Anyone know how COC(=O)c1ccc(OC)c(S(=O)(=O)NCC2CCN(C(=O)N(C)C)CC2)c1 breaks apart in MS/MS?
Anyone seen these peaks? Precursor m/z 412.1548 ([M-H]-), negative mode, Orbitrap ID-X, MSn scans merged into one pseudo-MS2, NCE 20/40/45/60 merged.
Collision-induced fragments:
- 63.962|4 "O2S-"
- 64.970|9 "HO2S-"
- 76.032|3 "C6H4-"
- 88.019|3
- 89.027|7
- 117.022|13
- 120.022|10 "C7H4O2-"
- 121.030|100 "C7H5O2-"
- 135.045|3 "C8H7O2-"
- 146.007|4
- 151.040|4 "C8H7O3-"
- 176.035|16
- 189.997|4
- 199.007|38 "C8H7O4S-"
- 380.128|11 "C17H22N3O5S-"
- 412.154|30 "C18H26N3O6S-"
